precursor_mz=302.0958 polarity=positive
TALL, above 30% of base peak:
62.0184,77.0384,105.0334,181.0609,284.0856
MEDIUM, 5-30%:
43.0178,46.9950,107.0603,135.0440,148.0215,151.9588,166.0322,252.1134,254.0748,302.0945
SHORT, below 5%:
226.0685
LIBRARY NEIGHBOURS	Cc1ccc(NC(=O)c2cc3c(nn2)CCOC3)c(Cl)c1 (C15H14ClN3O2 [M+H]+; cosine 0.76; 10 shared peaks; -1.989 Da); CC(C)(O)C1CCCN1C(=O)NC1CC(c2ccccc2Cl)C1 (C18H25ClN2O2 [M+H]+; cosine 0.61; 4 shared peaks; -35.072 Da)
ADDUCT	[M+H]+
FORMULA	C15H15N3O2S
DIAGNOSTIC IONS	77.0384 = phenyl
GROUPS	amide, thioether, benzene ring
NAME	N-[2-(methylsulfanyl)phenyl]-5H,7H,8H-pyrano[4,3-c]pyridazine-3-carboxamide
SMILES	CSc1ccccc1NC(=O)c1cc2c(nn1)CCOC2
INSTRUMENT	Orbitrap ID-X
COLLISION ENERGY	45% (normalized)
